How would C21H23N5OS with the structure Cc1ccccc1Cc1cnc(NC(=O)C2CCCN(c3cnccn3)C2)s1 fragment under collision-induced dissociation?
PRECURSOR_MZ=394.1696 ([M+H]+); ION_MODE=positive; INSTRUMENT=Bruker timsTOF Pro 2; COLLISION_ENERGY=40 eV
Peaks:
**over 30%** 162.1034 [C9H12N3+], 190.0982 [C10H12N3O+]
**5 to 30%** 108.0559 [C5H6N3+], 134.0720 [C7H8N3+], 205.0801 [C11H13N2S+]
**up to 5%** 94.0653 [C6H8N+], 122.0717 [C6H8N3+], 172.0878 [C10H10N3+], 217.0794 [C12H13N2S+]
CCS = 193.8
